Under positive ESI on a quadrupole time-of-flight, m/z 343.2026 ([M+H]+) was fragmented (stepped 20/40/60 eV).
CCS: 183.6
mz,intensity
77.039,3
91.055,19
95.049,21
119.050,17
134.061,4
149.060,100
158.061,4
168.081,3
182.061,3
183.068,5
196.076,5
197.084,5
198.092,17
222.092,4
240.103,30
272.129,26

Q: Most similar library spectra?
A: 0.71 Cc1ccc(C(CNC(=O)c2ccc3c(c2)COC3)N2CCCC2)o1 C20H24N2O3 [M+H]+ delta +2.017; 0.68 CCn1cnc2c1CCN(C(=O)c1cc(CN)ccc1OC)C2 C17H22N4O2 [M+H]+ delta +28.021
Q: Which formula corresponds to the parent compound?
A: C20H26N2O3
Q: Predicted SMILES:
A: COCc1ccccc1C(=O)NCC(c1ccc(C)o1)N1CCCC1
Q: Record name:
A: 2-(methoxymethyl)-N-[2-(5-methylfuran-2-yl)-2-(pyrrolidin-1-yl)ethyl]benzamide
